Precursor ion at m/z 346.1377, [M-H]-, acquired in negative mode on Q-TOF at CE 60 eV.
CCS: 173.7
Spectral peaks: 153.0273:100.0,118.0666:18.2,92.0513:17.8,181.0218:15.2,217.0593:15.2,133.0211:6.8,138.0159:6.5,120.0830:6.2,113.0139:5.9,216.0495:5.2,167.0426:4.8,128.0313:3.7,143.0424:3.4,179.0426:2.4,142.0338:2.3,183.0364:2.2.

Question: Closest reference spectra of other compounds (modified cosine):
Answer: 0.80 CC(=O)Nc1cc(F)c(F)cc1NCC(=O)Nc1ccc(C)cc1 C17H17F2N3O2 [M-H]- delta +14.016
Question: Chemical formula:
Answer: C18H19F2N3O2
Question: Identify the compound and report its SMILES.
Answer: N(CC)(C(=O)CNc1cc(F)c(F)cc1NC(C)=O)c1ccccc1
